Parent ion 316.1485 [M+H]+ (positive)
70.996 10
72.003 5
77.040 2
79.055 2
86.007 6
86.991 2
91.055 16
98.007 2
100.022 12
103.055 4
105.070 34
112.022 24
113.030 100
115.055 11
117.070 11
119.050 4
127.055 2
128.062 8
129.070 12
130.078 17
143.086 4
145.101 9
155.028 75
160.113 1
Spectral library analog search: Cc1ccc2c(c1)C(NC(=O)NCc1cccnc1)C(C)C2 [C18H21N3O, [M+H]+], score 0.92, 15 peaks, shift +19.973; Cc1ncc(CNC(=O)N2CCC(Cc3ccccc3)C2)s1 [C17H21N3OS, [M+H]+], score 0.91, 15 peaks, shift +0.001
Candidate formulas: C17H21N3OS (+2.2 ppm), C16H26ClNOS (-3.6 ppm), C11H24Cl2FN5 (+6.2 ppm), C12H21F4N3S (+6.3 ppm), C17H18FN3O2 (+9.3 ppm); 36 CHNOPSFCl formulas within 10 ppm
Empirical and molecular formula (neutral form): C17H21N3OS
Identify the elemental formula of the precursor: C17H22N3OS+
Can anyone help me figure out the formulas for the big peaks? 155.028 C6H7N2OS+, 130.078 C10H10+, 113.030 C5H7NS+, 112.022 C5H6NS+, 105.070 C8H9+
Index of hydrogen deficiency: 9
Propose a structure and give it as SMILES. Cc1ncc(CNC(=O)N2CCC(c3ccccc3C)C2)s1
Name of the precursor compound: N-[(2-methyl-1,3-thiazol-5-yl)methyl]-3-(2-methylphenyl)pyrrolidine-1-carboxamide
Which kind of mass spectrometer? Bruker timsTOF Pro 2
Which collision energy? 60 eV
CCS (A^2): 183.6
